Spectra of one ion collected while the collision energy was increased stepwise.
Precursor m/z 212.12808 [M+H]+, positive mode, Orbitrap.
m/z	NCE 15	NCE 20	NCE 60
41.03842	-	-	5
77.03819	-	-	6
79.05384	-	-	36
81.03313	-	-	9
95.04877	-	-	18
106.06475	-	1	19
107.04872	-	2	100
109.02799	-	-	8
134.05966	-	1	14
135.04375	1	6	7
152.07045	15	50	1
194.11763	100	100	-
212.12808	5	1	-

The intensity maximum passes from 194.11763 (C11H16NO2+) at low energy to 107.04872 (C7H7O+) at high energy.
- Which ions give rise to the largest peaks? 194.11763 C11H16NO2+, 152.07045 C8H10NO2+, 134.05966 C8H8NO+, 107.04872 C7H7O+, 106.06475 C7H8N+, 95.04877 C6H7O+, 79.05384 C6H7+
- MolecularFormula: C11H17NO3
- Name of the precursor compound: Isoproterenol
- Output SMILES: CC(C)NCC(O)c1ccc(O)c(O)c1
